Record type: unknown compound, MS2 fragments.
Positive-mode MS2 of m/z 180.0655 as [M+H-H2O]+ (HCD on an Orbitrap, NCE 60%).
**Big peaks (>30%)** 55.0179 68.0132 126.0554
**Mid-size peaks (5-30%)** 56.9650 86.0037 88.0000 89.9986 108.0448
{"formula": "C9H11NO4", "groups": "carboxylic acid, phenol, pyridine", "name": "3-(4-hydroxy-6-methyl-2-oxo-1,2-dihydropyridin-1-yl)propanoic acid", "smiles": "n1(CCC(=O)O)c(C)cc(O)cc1=O"}
